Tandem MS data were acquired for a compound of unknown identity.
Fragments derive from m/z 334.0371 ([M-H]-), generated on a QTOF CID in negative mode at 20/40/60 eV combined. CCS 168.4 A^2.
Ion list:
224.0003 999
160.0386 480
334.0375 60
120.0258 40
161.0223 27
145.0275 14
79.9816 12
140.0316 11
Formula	C13H12F3NO4S
Groups	carboxylic acid, sulfonamide, benzene ring, trifluoromethyl
Smiles	O=C(O)C1C=CC(NS(=O)(=O)c2cccc(C(F)(F)F)c2)C1
